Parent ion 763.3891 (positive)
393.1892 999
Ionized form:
[2M+Na]+
MolecularFormula:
C20H26N4O3
What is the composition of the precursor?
C40H52N8NaO6+
Write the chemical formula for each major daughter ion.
393.1892 C20H26N4NaO3+
MS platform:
Bruker timsTOF Pro 2
Energy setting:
20 eV
Collision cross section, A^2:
269.1
